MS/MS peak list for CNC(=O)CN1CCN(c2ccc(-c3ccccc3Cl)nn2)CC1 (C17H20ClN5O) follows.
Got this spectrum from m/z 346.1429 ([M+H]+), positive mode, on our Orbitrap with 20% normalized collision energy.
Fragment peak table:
141.1021 (3, C7H13N2O+), 232.0635 (75, C12H11ClN3+), 258.0791 (8, C14H13ClN3+), 261.0897 (2, C13H14ClN4+), 287.1058 (11, C15H16ClN4+), 346.1423 (100, C17H21ClN5O+)
